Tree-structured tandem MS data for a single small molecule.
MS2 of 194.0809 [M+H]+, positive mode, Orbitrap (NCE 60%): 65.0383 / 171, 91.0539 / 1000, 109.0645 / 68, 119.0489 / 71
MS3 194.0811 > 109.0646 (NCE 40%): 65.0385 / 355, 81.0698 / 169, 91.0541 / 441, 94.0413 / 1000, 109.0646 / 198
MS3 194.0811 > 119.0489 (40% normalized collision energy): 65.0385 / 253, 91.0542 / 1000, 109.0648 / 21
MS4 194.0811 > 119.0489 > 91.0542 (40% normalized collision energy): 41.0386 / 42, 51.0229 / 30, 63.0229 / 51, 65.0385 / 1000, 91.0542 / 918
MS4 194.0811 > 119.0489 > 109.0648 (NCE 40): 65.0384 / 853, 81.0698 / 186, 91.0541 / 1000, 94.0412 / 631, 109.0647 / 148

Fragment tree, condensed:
C10H12NO3+ -(C2H5NO2)-> C8H7O+ -(CO)-> C7H7+
1. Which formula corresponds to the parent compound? C10H11NO3
2. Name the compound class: Benzenoids > Benzene and substituted derivatives > Benzoic acids and derivatives
3. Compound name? 2-Methylhippuric acid
4. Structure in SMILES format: C(NC(=O)c1ccccc1C)C(=O)O
